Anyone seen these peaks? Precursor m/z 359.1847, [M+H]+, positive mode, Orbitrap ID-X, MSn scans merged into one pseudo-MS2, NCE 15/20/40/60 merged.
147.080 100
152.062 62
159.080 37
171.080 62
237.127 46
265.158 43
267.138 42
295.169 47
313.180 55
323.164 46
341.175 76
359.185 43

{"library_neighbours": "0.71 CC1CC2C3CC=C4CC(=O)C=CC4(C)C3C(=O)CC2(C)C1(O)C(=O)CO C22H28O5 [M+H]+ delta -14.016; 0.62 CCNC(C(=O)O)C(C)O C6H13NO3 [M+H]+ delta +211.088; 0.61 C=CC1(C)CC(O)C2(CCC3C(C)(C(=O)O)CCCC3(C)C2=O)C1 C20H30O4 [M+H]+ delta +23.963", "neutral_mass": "358.1780", "formula": "C21H26O5", "precursor_ion": "C21H27O5+", "fragments": "341.175 C21H25O4+; 171.080 C12H11O+; 147.080 C10H11O+", "class": "Steroids and steroid derivatives / Hydroxysteroids", "smiles": "CC12C=CC(=O)C=C1CCC1C2C(=O)CC2(C)C1CCC2(O)C(=O)CO", "name": "prednisone"}
